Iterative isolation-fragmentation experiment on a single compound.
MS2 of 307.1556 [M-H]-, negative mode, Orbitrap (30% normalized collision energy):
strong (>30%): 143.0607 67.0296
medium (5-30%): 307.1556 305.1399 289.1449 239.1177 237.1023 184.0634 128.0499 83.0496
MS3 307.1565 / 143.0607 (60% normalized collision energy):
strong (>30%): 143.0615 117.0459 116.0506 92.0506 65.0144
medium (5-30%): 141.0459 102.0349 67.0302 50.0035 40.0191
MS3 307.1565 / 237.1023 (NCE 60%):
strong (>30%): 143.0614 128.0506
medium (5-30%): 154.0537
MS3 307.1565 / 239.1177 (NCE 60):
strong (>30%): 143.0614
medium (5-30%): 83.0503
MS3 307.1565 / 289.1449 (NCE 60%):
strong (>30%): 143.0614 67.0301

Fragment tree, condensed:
C18H19N4O-, minus C9H12N2O gives C9H7N2-
C18H19N4O-, minus C3H4N2 gives C15H15N2O-
C18H19N4O-, minus H2O gives C18H17N4-
Q: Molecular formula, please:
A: C18H20N4O
Q: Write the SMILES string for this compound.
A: OC1CC(Cn2cccn2)CC1Nc1ccnc2ccccc12
